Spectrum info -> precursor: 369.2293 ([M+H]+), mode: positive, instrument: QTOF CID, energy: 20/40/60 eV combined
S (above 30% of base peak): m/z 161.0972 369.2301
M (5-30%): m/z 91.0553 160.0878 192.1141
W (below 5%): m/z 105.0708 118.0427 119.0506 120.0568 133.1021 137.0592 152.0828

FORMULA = C21H28N4O2
SMILES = c1cc(CC(C)C)ccc1C(=O)NCC1CC(OC)CN1c1ccncn1
